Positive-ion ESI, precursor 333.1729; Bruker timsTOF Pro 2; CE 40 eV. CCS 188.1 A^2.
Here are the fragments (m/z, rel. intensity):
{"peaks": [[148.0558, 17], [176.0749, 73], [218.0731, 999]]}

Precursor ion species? [M+H]+. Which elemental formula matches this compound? C17H21FN4O2. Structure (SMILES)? COC1CCCN(C(=O)NCc2ccc(-n3ccnc3)c(F)c2)C1. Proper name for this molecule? N-{[3-fluoro-4-(1H-imidazol-1-yl)phenyl]methyl}-3-methoxypiperidine-1-carboxamide.
